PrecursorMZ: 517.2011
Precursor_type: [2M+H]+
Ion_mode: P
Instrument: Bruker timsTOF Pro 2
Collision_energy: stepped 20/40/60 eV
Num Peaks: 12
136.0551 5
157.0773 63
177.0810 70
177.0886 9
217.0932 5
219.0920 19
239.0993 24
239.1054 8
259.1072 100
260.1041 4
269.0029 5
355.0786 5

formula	C12H13F3N2O
name	4-amino-1-{[2-(trifluoromethyl)phenyl]methyl}pyrrolidin-2-one
smiles	N1(Cc2ccccc2C(F)(F)F)CC(N)CC1=O
